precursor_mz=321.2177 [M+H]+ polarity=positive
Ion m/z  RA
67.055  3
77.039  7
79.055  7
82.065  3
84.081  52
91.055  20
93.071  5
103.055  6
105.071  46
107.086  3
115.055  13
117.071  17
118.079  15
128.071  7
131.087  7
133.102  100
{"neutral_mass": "320.2100", "formula": "C18H28N2O3", "precursor_ion": "C18H29N2O3+", "fragments": "133.102 C10H13+; 118.079 C9H10+; 117.071 C9H9+; 115.055 C9H7+; 105.071 C8H9+; 91.055 C7H7+; 84.081 C5H10N+; 79.055 C6H7+", "groups": "alcohol, urea, benzene ring, piperidine", "smiles": "Cc1cc(C)c(CNC(=O)N2CCCC(OCCO)C2)c(C)c1", "instrument": "Bruker timsTOF Pro 2", "collision_energy": "60 eV", "ccs": "175.6"}
